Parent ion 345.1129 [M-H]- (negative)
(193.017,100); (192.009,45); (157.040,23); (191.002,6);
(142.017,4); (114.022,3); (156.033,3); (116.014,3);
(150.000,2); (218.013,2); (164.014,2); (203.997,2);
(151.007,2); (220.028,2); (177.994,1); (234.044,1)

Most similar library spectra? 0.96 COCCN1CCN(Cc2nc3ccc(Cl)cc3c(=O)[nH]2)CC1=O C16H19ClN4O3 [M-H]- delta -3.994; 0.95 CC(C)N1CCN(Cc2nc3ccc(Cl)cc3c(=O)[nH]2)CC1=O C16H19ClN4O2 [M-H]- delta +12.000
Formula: C17H19ClN4O2
Structure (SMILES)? C1CCC2CN(Cc3nc4ccc(Cl)cc4c(=O)[nH]3)CC(=O)N2C1
Instrument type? Bruker timsTOF Pro 2
Which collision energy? 60 eV
Collision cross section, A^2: 185.0
